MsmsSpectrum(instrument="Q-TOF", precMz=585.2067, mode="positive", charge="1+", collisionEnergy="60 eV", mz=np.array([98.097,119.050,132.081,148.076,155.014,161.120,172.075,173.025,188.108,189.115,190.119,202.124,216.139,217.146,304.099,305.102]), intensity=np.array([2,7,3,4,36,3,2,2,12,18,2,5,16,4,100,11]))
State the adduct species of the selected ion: [2M+Na]+. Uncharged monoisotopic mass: 281.1086. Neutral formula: C14H19NO3S. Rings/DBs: 6. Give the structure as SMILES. Cc1ccc(C(=O)N(C)C2(C)CCS(=O)(=O)C2)cc1.
